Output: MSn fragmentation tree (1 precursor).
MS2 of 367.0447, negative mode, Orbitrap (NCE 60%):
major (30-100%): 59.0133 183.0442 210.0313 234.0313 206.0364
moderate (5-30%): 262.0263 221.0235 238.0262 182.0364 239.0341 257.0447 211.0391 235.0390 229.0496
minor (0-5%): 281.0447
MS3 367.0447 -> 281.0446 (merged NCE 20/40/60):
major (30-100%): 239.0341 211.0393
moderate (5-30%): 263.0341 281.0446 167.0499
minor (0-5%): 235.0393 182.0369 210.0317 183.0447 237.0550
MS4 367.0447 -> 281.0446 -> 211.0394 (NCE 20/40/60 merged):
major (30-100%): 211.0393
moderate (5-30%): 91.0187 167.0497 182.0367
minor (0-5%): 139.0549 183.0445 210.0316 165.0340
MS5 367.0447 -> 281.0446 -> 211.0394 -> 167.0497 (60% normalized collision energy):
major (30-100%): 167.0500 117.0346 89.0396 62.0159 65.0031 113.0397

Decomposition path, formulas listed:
C19H11O8- -(C3H2O3)-> C16H9O5-
Q: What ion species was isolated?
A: [M-H]-
Q: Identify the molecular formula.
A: C19H12O8
Q: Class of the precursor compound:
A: Benzenoids > Anthracenes > Anthracenecarboxylic acids and derivatives
Q: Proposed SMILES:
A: CC(=O)Oc1cccc2c1C(=O)c1c(OC(C)=O)cc(C(=O)O)cc1C2=O
Q: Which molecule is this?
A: Diacerein
